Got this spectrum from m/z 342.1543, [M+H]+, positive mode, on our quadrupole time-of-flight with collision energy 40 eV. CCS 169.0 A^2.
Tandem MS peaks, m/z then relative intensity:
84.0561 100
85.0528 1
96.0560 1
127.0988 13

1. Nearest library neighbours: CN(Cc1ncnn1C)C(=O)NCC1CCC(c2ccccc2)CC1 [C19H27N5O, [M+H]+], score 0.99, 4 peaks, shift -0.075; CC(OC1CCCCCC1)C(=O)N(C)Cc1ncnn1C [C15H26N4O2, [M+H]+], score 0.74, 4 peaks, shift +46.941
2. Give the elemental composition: C15H18F3N5O
3. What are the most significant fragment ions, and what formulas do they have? 127.0988 C5H11N4+; 84.0561 C3H6N3+
4. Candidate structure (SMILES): CN(Cc1ncnn1C)C(=O)NCCc1ccc(C(F)(F)F)cc1
